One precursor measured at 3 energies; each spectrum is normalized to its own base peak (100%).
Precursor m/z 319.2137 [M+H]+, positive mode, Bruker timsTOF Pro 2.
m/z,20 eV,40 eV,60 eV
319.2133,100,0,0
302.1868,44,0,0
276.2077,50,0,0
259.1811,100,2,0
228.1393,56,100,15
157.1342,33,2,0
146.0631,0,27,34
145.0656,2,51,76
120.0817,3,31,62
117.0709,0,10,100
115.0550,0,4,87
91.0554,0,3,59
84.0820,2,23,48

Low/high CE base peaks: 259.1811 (C16H23N2O+) / 117.0709 (C9H9+).
Question: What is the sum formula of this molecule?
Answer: C17H26N4O2
Question: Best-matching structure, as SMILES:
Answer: CNCC1CCCN1C(=O)CC(NC(N)=O)c1cccc(C)c1
Question: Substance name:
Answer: (3-{2-[(methylamino)methyl]pyrrolidin-1-yl}-1-(3-methylphenyl)-3-oxopropyl)urea
